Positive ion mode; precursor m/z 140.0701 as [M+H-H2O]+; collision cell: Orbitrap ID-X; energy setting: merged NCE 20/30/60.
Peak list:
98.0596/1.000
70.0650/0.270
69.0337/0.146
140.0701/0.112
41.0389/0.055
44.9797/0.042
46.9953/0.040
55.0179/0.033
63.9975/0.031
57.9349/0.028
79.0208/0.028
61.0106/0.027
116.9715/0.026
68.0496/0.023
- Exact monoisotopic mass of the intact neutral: 157.0739
- Interpret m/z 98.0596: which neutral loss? C2H2O
- Can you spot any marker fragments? 70.0650 = pyrrolinium (proline/pyrrolidine immonium)
- Write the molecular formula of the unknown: C7H11NO3
- Structure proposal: O=C(O)CCN1CCCC1=O
